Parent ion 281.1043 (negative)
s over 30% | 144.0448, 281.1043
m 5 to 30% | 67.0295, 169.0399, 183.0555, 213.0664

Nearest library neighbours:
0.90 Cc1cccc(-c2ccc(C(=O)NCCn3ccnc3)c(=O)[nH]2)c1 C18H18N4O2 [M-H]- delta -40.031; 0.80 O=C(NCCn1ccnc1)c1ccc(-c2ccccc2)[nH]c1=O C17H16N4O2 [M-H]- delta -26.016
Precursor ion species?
[M-H]-
MolecularFormula:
C15H14N4O2
Q: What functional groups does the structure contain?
amide; benzene ring; pyridine; imidazole
Name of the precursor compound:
EiM08-40244
Any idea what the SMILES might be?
O=C(NCCn1ccnc1)c1c[nH]c(=O)c2ccccc12
MS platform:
Orbitrap ID-X
CE:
stepped or merged NCE 20/45/60
